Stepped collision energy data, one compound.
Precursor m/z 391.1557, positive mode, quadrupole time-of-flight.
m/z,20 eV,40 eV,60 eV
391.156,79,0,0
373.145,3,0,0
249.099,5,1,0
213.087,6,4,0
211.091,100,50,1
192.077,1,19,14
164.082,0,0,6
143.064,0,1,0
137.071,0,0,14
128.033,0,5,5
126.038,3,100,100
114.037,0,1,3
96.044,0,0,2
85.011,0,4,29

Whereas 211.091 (C10H15N2OS+) is the most intense fragment under gentle conditions, 126.038 (C6H8NS+) prevails under harsh ones.
Adduct: [M+H]+
Fragments: 211.091 C10H15N2OS+, 192.077 C9H10N3O2+, 126.038 C6H8NS+
Formula: C17H22N6O3S
Smiles: Cc1nc(CCNC(=O)CCCn2cnc3c2c(=O)n(C)c(=O)n3C)cs1
